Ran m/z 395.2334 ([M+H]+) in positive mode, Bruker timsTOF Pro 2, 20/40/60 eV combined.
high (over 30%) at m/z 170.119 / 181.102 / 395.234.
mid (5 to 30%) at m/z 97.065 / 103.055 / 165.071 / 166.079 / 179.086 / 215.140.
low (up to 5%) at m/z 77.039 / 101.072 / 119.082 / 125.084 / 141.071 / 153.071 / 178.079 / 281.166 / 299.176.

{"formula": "C24H30N2O3", "smiles": "O=C(CN1CCOC2(CCOCC2)C1)NC(Cc1ccccc1)c1ccccc1"}
